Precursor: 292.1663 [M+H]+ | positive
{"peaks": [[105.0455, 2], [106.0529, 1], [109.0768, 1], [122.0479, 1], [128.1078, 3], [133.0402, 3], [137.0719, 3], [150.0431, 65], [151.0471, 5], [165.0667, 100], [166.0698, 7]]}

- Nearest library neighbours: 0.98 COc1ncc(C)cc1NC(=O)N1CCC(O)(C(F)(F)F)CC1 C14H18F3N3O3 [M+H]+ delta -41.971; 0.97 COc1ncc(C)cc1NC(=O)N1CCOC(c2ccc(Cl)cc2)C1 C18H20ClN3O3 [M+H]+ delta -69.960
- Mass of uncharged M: 291.1583
- Which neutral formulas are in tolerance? C15H21N3O3 (+2.5 ppm), C9H22N7O2P (+6.1 ppm), C8H18FN9O2 (+7.8 ppm); 15 CHNOPSFCl formulas within 10 ppm
- Predicted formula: C15H21N3O3
- Fragment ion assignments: 165.0667 C8H9N2O2+, 150.0431 C7H6N2O2+, 137.0719 C7H9N2O+
- Which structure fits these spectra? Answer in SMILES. COc1ncc(C)cc1NC(=O)N1CCOC2CCCC21
- Title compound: N-(2-methoxy-5-methylpyridin-3-yl)-octahydrocyclopenta[b][1,4]oxazine-4-carboxamide
- Which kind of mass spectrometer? Bruker timsTOF Pro 2
- Energy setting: 40 eV
- Collision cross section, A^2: 173.9
